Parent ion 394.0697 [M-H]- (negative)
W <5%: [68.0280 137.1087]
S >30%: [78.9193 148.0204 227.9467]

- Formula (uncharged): C16H19BrFN5O
- Main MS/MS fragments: 227.9467 C8H4BrFNO-; 148.0204 C8H3FNO-; 137.1087 C8H13N2-; 78.9193 Br-
- Predicted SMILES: O=C(NCc1cc(F)ccc1Br)N1CCCC(Cn2ccnn2)C1
- Which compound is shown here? N-[(2-bromo-5-fluorophenyl)methyl]-3-[(1H-1,2,3-triazol-1-yl)methyl]piperidine-1-carboxamide
- Instrument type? Bruker timsTOF Pro 2
- Energy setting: 40 eV
- CCS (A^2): 183.6
